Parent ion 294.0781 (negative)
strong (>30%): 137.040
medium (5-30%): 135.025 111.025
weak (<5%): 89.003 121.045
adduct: [M-H]-
candidate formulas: C14H14FNO5 (-0.8 ppm), C8H18N5O3PS (-4.8 ppm), C12H14ClN5O2 (+6.0 ppm); 40 CHNOPSFCl formulas within 10 ppm
formula: C14H14FNO5
fragments: 135.025 C8H4FO-, 121.045 C8H6F-, 111.025 C6H4FO-, 89.003 C6HO-
rdbe: 8
smiles: O=C(O)C1COCCN1C(=O)C1Cc2cc(F)ccc2O1
instrument: Bruker timsTOF Pro 2
collision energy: 60 eV
ccs: 242.6
